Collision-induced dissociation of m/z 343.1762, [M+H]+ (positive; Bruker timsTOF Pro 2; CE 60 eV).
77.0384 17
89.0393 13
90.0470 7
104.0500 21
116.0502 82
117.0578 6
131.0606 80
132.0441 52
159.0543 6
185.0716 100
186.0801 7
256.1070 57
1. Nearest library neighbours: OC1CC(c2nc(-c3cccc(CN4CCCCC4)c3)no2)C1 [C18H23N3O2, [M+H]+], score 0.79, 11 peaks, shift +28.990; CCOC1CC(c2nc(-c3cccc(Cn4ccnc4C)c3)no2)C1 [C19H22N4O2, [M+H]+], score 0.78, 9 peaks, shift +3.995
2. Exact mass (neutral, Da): 342.1692
3. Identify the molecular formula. C18H22N4O3
4. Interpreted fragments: 256.1070 C14H14N3O2+; 185.0716 C11H9N2O+; 131.0606 C8H7N2+; 116.0502 C8H6N+; 104.0500 C7H6N+
5. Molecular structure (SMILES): C1CN(Cc2cccc(-c3noc(C4CCC(=O)NC4)n3)c2)CCO1
